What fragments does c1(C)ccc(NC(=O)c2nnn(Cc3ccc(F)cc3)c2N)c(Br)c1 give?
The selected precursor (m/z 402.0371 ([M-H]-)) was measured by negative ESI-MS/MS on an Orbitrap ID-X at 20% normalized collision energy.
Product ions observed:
78.918 28 Br-
149.051 35
163.067 9
183.976 3 C7H7BrN-
189.046 28
191.073 100 C9H8FN4-
223.971 16
402.036 27 C17H14BrFN5O-
